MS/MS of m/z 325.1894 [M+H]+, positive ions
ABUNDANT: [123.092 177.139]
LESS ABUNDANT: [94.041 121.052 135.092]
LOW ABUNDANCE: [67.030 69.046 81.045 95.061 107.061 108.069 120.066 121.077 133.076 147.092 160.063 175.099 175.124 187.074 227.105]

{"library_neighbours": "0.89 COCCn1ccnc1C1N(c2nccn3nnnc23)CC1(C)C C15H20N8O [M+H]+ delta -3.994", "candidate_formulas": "C16H20N8 (+3.2 ppm), C8H21F5N8 (+3.7 ppm), C17H25FN2O3 (-8.6 ppm); 25 CHNOPSFCl formulas within 10 ppm", "formula": "C16H20N8", "fragments": "177.139 C11H17N2+, 135.092 C8H11N2+, 123.092 C7H11N2+", "smiles": "CC1(C)CN(c2nccn3nnnc23)C1c1nccn1CC1CC1", "name": "1-(cyclopropylmethyl)-2-(3,3-dimethyl-1-{[1,2,3,4]tetrazolo[1,5-a]pyrazin-8-yl}azetidin-2-yl)-1H-imidazole", "instrument": "Bruker timsTOF Pro 2", "collision_energy": "40 eV"}
